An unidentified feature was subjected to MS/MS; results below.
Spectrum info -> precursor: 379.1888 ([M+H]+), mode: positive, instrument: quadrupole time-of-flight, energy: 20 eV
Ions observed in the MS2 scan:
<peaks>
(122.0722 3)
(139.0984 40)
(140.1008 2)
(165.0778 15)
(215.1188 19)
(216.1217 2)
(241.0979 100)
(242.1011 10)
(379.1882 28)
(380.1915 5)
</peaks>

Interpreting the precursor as [M+H]+ gives M = 379.1888 - 1.0073, i.e. 378.1815 Da.
How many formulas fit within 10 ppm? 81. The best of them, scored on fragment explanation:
C17H23FN6O3 -0.1 ppm, 98%
C11H24FN10O2P +2.6 ppm, 98%
C20H22N6O2 +2.9 ppm, 96%
C14H24F2N6O4 -3.1 ppm, 98%
Result: C20H22N6O2 (+2.9 ppm, RDBE 13). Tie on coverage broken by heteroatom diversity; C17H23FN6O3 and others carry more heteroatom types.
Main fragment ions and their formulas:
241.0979 C14H13N2O2+, loss of C6H10N4
215.1188 C13H15N2O+, loss of C7H8N4O
165.0778 C7H9N4O+, loss of C13H14N2O
139.0984 C6H11N4+, loss of C14H12N2O2
These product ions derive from Cc1cccc(Oc2ccc(NC(=O)N3CCC(c4nnc[nH]4)C3)cn2)c1C, molecular formula C20H22N6O2.
